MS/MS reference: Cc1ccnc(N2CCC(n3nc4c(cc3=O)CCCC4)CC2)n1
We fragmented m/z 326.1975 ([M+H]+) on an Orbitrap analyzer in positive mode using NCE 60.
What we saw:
mz:122.071 ab:999 = C6H8N3+
mz:148.087 ab:426 = C8H10N3+
mz:176.118 ab:308 = C10H14N3+
mz:151.087 ab:96 = C8H11N2O+
mz:110.071 ab:32 = C5H8N3+
mz:111.055 ab:26
mz:55.054 ab:25 = C4H7+
mz:67.054 ab:21 = C5H7+
